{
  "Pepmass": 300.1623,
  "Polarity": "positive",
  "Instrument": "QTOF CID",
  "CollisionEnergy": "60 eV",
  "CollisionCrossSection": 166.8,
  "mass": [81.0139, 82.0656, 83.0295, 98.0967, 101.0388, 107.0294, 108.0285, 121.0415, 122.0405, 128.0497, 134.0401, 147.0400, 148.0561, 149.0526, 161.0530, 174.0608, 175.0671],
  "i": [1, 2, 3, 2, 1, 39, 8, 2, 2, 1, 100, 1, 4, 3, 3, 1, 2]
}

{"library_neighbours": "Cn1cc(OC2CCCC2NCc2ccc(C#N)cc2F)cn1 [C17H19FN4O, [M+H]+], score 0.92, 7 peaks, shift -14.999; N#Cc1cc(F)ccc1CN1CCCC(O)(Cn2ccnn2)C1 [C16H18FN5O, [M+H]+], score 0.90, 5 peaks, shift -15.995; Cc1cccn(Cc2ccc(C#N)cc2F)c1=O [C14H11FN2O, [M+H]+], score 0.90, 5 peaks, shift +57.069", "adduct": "[M+H]+", "neutral_mass": "299.1546", "candidate_formulas": "C16H18FN5 (+1.3 ppm), C12H26FNO4S (-5.5 ppm), C11H27ClN3O2P (+7.0 ppm), C11H21N7OS (+7.3 ppm), C12H24ClF2N3O (-8.6 ppm); 23 CHNOPSFCl formulas within 10 ppm", "formula": "C16H18FN5", "fragments": "148.0561 C9H7FN+; 134.0401 C8H5FN+; 107.0294 C7H4F+", "groups": "tertiary amine, nitrile, benzene ring, piperidine, aryl fluoride", "smiles": "N#Cc1cc(F)ccc1CN1CCCC(Cn2ccnn2)C1"}
